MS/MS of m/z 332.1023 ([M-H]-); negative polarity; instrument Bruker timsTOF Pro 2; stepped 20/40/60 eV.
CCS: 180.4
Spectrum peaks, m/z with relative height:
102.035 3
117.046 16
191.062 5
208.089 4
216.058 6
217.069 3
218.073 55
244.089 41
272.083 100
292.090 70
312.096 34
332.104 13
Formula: C17H14F3N3O
Smiles: O=C(CCC(F)(F)F)Nc1ccc(-n2ncc3ccccc32)cc1
